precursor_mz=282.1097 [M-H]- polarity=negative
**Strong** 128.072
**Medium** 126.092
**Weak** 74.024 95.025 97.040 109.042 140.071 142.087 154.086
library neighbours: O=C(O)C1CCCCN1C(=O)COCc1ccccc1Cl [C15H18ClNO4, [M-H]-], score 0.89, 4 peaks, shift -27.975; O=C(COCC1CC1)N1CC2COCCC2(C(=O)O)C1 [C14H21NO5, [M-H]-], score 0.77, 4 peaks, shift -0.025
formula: C12H17N3O5
fragments: 142.087 C7H12NO2-, 140.071 C7H10NO2-, 128.072 C6H10NO2-, 126.092 C7H12NO-, 74.024 C2H4NO2-
smiles: Cc1noc(COCC(=O)N2CCCC(C(=O)O)C2)n1
instrument: Bruker timsTOF Pro 2
collision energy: 40 eV
ccs: 190.0
